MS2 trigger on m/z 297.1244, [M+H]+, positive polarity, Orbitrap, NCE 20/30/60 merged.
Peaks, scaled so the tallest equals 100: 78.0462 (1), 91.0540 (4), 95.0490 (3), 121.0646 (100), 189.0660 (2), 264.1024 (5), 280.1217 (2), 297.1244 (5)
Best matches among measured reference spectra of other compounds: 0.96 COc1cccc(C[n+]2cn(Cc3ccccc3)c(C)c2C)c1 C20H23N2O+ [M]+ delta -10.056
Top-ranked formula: C17H16N2O3
Any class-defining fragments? 121.0646 = methoxybenzyl, 91.0540 = benzyl/tropylium
Classification: Indoles and derivatives / Indolecarboxylic acids and derivatives
Moieties: amide, methoxy, benzene ring, indole
In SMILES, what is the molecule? COc1ccc(Cn2ccc3ccc(C(=O)NO)cc32)cc1
